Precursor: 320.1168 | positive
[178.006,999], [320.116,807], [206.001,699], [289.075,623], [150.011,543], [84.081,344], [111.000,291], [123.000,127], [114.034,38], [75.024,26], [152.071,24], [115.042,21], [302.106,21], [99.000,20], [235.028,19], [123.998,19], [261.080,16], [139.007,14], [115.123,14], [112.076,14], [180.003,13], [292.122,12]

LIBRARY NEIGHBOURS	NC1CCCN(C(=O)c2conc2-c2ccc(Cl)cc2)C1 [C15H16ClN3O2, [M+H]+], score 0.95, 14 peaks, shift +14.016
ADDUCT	[M+H]+
CANDIDATE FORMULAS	C16H18ClN3O2 (+2.4 ppm), C12H11F2N9 (-3.2 ppm), C9H21NO11 (-6.1 ppm), C11H24ClFNO4P (-6.4 ppm); 54 CHNOPSFCl formulas within 10 ppm
FORMULA	C16H18ClN3O2
NEUTRAL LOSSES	CH5N (methylamine) to 289.075
GROUPS	amide, secondary amine, benzene ring, piperidine, aryl chloride
NAME	1-[3-(4-chlorophenyl)-1,2-oxazole-4-carbonyl]-N-methylpiperidin-3-amine
SMILES	CNC1CCCN(C(=O)c2conc2-c2ccc(Cl)cc2)C1
INSTRUMENT	Bruker timsTOF Pro 2
COLLISION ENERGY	stepped 20/40/60 eV
CCS	173.8
